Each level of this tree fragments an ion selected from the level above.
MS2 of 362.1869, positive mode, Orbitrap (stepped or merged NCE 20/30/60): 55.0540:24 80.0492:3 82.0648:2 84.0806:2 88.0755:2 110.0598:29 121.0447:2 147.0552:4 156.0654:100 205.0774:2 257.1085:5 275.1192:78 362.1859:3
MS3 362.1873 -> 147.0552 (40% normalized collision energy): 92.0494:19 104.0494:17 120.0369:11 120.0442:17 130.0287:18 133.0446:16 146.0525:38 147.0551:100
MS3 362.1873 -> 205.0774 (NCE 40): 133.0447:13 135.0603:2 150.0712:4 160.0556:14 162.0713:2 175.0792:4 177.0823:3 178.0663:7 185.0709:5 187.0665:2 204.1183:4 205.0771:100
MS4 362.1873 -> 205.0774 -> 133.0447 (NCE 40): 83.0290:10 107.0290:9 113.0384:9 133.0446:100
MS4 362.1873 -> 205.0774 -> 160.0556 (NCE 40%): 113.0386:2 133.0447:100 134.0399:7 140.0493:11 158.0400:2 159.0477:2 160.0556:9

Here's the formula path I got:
C19H25FN3O3+ -(C11H18FNO2)-> C8H7N2O+
C19H25FN3O3+ -(C8H15NO2)-> C11H10FN2O+ -(C2H4N2O)-> C9H6F+
C19H25FN3O3+ -(C8H15NO2)-> C11H10FN2O+ -(CH3NO)-> C10H7FN+
ADDUCT: [M+H]+
FORMULA: C19H24FN3O3
SMILES: CCCc1nc(C(=O)NCC(c2ccc(F)cc2)N2CCOCC2)co1
